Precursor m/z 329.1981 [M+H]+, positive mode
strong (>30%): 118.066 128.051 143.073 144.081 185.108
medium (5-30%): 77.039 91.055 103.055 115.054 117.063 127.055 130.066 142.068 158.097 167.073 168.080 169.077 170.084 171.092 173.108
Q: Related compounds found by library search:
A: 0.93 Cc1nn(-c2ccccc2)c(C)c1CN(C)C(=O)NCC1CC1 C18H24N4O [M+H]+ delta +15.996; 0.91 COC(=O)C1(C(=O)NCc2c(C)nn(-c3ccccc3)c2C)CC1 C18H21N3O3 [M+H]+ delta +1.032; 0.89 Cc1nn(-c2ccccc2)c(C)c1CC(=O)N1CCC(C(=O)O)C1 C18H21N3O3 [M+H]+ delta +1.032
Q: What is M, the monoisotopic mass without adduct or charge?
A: 328.1899
Q: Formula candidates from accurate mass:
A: C18H24N4O2 (+2.7 ppm), C12H26F2N4O4 (-4.2 ppm), C13H25ClN8 (+5.3 ppm); 29 CHNOPSFCl formulas within 10 ppm
Q: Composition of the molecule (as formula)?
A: C18H24N4O2
Q: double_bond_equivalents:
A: 9
Q: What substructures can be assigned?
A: amide, secondary amine, benzene ring, morpholine, pyrazole
Q: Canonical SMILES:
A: Cc1nn(-c2ccccc2)c(C)c1CNC(=O)C1NCCOC1C
Q: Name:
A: (2R,3S)-N-[(3,5-dimethyl-1-phenyl-1H-pyrazol-4-yl)methyl]-2-methylmorpholine-3-carboxamide
Q: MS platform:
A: Bruker timsTOF Pro 2
Q: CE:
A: 60 eV
Q: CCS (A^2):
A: 183.0
